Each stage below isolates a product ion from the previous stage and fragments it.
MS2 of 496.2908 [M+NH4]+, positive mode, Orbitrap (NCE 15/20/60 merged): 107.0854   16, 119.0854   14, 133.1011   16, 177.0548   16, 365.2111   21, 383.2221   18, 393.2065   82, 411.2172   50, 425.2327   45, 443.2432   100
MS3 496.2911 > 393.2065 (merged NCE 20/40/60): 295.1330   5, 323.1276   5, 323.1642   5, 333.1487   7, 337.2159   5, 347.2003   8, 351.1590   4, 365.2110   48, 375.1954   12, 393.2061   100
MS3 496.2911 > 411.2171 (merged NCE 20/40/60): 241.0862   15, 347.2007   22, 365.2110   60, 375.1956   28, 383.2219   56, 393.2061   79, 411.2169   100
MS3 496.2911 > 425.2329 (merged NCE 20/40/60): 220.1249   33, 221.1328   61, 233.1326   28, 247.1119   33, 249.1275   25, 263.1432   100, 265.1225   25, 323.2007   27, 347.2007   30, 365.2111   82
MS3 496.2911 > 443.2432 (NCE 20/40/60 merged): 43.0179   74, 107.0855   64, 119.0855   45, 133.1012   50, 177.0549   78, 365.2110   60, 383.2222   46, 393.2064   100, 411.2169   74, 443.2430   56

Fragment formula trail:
C26H42NO8+ -(CH13NO4)-> C25H29O4+
C26H42NO8+ -(CH11NO3)-> C25H31O5+
C26H42NO8+ -(H9NO3)-> C26H33O5+
C26H42NO8+ -(H7NO2)-> C26H35O6+
Determine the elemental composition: C26H38O8
SMILES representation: C=C1CC2C(C)(CCC(=O)O)C(C(C)(C)O)CCC2(C)C2(C(=O)OC)C(=O)C(C)(O)C(=O)C12C
